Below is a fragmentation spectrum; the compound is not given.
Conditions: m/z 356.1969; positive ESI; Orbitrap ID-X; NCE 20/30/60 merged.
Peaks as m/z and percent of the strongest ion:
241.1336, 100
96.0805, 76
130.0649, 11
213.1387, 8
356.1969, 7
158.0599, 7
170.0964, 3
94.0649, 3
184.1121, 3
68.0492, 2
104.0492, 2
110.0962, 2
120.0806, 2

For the [M+H]+ case the neutral comes to 356.1969 - 1.0073 = 355.1896 Da.
Only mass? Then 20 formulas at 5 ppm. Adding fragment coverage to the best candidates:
C20H25N3O3 +0.1 ppm, 100%
C14H26N7O2P +3.0 ppm, 100%
C13H22FN9O2 +4.4 ppm, 100%
Rather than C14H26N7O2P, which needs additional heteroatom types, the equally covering C20H25N3O3 is selected (+0.1 ppm, RDBE 10).
Annotated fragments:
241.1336 C15H17N2O+, loss of C5H9NO2
213.1387 C14H17N2+, loss of C6H9NO3
158.0599 C10H8NO+, loss of C10H18N2O2
130.0649 C9H8N+, loss of C11H18N2O3
96.0805 C6H10N+, loss of C14H16N2O3
With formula C20H25N3O3, the structure that explains the spectrum is O=C(C1CCCCN1Cc1cc(-c2ccccc2)no1)N1CCOCC1.
